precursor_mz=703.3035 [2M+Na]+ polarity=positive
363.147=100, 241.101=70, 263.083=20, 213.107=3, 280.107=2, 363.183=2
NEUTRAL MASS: 340.1569
FORMULA: C15H24N4O3S
FRAGMENTS: 263.083 C11H16N2NaO2S+
SMILES: C(C)(Sc1nc(C)c(C)n1CCOC)C(=O)NC(=O)NC1CC1
INSTRUMENT: Bruker timsTOF Pro 2
COLLISION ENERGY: stepped 20/40/60 eV
CCS: 273.5
